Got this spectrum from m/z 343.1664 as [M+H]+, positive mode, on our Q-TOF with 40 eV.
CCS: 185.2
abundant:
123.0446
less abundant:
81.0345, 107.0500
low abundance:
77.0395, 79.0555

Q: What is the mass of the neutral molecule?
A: 342.1580
Q: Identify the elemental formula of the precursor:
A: C19H23N2O4+
Q: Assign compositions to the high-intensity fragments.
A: 123.0446 C7H7O2+, 107.0500 C7H7O+, 81.0345 C5H5O+
Q: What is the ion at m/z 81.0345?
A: C5H5O+
Q: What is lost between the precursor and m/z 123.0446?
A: C12H16N2O2
Q: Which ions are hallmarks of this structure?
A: 77.0395 = phenyl
Q: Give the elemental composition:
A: C19H22N2O4
Q: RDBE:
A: 10
Q: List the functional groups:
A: amide; phenol; benzene ring; piperazine; furan
Q: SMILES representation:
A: Cc1cc(C(=O)N2CCN(C(=O)Cc3ccccc3O)CC2)c(C)o1
